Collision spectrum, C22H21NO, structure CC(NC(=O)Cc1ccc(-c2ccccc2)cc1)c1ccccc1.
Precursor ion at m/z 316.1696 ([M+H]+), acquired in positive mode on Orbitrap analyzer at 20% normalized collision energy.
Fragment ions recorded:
105.0696 63
167.0855 18
212.1070 100
316.1685 10
